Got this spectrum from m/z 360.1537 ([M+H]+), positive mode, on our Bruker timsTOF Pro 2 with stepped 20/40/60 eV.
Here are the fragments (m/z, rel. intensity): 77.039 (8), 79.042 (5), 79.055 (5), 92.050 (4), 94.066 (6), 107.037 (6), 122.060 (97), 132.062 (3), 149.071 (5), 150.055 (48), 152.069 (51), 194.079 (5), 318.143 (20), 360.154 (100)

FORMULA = C16H20F3N3O3
SMILES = COc1cccc(CC(=O)NC2CCC(C(F)(F)F)N(C(C)=O)C2)n1
